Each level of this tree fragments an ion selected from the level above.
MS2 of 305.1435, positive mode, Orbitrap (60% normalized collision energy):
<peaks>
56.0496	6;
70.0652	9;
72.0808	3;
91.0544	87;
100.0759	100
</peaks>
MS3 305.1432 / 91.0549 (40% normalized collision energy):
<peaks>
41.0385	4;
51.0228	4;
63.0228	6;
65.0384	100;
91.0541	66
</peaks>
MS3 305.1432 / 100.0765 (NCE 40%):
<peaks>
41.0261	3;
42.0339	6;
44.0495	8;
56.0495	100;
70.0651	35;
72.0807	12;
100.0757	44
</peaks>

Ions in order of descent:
C15H21N4OS+, minus C8H14N4OS gives C7H7+
C15H21N4OS+, minus C10H11N3S gives C5H10NO+
adduct: [M+H]+
formula: C15H20N4OS
smiles: Cn1c(CN2CCOCC2)nnc1SCc1ccccc1
